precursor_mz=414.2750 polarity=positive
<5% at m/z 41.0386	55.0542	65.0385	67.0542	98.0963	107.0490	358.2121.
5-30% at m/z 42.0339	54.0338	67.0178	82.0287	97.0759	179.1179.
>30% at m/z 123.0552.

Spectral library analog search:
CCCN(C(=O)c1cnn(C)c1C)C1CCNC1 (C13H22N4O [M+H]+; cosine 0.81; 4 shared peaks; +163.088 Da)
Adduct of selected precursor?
[M+H]+
MolecularFormula:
C24H35N3O3
Present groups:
amide; benzene ring; pyrazole
Resolved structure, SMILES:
c1(OCC)ccc(C2(CNC(=O)c3c(C)nn(C(C)(C)C)c3C)CCOCC2)cc1
Instrument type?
Orbitrap ID-X, MSn scans merged into one pseudo-MS2
Energy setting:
NCE 20/30/40/60 merged
